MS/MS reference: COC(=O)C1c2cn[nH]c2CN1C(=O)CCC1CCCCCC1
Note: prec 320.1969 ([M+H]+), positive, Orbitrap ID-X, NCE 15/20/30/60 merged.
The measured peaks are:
54.0337: 2.2 C3H4N+; 55.0541: 3.7 C4H7+; 67.0541: 15.4 C5H7+; 69.0697: 3.6 C5H9+; 79.0540: 8.5 C6H7+; 81.0445: 18.4 C4H5N2+; 81.0697: 4.5 C6H9+; 91.0540: 3.0 C7H7+; 93.0697: 12.7 C7H9+; 107.0854: 5.0 C8H11+; 108.0554: 67.1 C5H6N3+; 135.1168: 9.9 C10H15+; 140.0580: 2.6 C6H8N2O2+; 168.0767: 100.0 C7H10N3O2+; 260.1758: 15.6 C15H22N3O+; 320.1968: 29.0 C17H26N3O3+
